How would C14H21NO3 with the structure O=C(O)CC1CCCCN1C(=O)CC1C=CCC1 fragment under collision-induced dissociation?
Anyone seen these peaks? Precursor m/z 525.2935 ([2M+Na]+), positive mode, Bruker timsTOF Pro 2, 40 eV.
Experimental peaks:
274.142|100 C14H21NNaO3+;191.068|26 C9H12NaO3+;149.058|7 C7H10NaO2+;148.075|3 C9H10NO+
